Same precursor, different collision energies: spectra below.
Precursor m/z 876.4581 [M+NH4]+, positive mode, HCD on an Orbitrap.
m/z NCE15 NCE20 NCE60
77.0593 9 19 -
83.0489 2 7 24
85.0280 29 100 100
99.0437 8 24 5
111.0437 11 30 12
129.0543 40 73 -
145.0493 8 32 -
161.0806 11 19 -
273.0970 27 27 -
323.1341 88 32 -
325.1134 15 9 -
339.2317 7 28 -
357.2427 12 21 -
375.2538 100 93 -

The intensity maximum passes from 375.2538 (C23H35O4+) at low energy to 85.0280 (C4H5O2+) at high energy.
1. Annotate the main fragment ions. 375.2538 C23H35O4+, 357.2427 C23H33O3+, 339.2317 C23H31O2+, 325.1134 C12H21O10+, 323.1341 C13H23O9+, 273.0970 C12H17O7+, 161.0806 C7H13O4+, 145.0493 C6H9O4+
2. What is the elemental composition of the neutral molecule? C42H66O18
3. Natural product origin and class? Terpenoids / Steroids / Cardenolides
4. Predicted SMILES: COC1C(O)C(OC2CCC3(C)C(CCC4C3CCC3(C)C(C5=CC(=O)OC5)CCC43O)C2)OC(C)C1OC1OC(COC2OC(CO)C(O)C(O)C2O)C(O)C(O)C1O
5. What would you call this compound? Thevetin B
